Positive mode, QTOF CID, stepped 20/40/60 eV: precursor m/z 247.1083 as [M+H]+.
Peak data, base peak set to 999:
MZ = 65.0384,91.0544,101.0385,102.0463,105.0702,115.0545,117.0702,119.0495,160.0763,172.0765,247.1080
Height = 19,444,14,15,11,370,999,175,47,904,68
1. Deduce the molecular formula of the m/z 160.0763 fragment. C10H10NO+
2. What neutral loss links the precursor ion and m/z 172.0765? C2H5NO2
3. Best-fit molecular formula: C13H14N2O3
4. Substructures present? amide; alcohol; benzene ring
5. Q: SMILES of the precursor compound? Cc1ccc(-c2cnc(CNC(=O)CO)o2)cc1
